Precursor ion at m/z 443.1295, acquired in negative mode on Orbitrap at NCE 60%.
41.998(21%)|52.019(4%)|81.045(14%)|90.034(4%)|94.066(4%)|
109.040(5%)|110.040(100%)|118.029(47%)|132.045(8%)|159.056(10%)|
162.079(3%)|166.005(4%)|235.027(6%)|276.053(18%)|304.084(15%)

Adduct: [M-H]-
Neutral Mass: 444.1364
Candidate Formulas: C23H20N6O2S (-0.2 ppm), C13H24F4N2O10 (+0.2 ppm), C16H30Cl2N4O4S (+0.7 ppm), C22H22ClFN4O3 (+0.7 ppm), C19H31ClF2O3S2 (-0.8 ppm); 140 CHNOPSFCl formulas within 5 ppm
Formula: C22H22ClFN4O3
Fragments: 304.084 C15H15ClN3O2-, 276.053 C13H11ClN3O2-, 110.040 C6H5FN-, 81.045 C4H5N2-, 41.998 CNO-
Diagnostic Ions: 41.998 = cyanate
Smiles: O=C(CN1CCC2(CC1)NC(=O)N(Cc1ccc(Cl)cc1)C2=O)Nc1ccccc1F
